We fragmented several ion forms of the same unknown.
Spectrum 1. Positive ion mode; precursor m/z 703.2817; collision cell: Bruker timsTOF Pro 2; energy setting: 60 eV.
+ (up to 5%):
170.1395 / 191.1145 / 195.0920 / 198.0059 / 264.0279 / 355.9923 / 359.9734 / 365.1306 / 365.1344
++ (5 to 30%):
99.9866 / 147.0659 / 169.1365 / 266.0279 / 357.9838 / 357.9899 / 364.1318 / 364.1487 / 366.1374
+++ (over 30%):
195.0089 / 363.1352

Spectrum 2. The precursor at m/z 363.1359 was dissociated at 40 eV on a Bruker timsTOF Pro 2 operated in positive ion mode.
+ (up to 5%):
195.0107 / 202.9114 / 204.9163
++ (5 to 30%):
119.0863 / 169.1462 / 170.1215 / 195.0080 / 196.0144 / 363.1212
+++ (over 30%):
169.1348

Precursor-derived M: 340.1462 from 703.2817 as [2M+Na]+, 340.1467 from 363.1359 as [M+Na]+.
{"formula": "C16H24N2O4S", "fragments": "from the [M+Na]+ precursor, 195.0107 C9H7O3S+; 169.1348 C9H17N2O+", "smiles": "CC1CCN(C(=O)NCCOc2ccc(S(C)(=O)=O)cc2)CC1"}
